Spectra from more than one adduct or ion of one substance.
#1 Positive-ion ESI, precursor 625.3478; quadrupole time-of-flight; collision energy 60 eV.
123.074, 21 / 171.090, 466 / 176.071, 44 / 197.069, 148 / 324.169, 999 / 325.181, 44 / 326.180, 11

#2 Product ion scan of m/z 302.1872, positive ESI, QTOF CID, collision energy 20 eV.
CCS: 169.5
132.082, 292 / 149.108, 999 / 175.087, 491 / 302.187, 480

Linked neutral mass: 301.1793 from 625.3478 as [2M+Na]+; 301.1799 from 302.1872 as [M+H]+
- Neutral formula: C17H23N3O2
- Identify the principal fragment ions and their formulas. from the [2M+Na]+ precursor, 324.169 C17H23N3NaO2+, 197.069 C10H10N2NaO+, 176.071 C10H10NO2+, 171.090 C9H12N2Na+
- What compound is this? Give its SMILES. O1CCC2(CC1)CC2NC(=O)NC1CCCc2cccnc21
- Give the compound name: 3-{6-oxaspiro[2.5]octan-1-yl}-1-[(8R)-5,6,7,8-tetrahydroquinolin-8-yl]urea
